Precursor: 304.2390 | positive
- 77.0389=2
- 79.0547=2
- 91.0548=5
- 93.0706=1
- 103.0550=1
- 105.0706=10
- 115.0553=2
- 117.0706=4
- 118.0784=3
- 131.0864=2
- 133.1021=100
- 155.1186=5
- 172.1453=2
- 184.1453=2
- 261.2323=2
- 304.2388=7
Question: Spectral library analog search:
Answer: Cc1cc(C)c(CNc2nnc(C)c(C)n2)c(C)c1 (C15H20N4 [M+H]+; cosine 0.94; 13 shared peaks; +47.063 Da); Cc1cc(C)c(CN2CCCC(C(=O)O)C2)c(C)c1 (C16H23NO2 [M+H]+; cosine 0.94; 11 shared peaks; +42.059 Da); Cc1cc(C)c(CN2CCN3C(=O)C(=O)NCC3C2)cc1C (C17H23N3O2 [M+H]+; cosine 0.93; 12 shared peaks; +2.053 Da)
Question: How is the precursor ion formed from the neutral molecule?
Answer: [M+H]+
Question: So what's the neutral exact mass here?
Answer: 303.2311
Question: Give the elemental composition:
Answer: C18H29N3O
Question: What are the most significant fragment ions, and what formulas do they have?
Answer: 155.1186 C8H15N2O+, 133.1021 C10H13+, 117.0706 C9H9+, 105.0706 C8H9+, 91.0548 C7H7+
Question: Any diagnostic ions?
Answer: 91.0548 = benzyl/tropylium
Question: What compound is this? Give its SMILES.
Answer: Cc1cc(C)cc(C)c1CNC(=O)N1CCC(CN(C)C)C1
Question: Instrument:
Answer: Bruker timsTOF Pro 2
Question: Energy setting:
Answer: 20/40/60 eV combined
Question: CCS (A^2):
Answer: 171.8
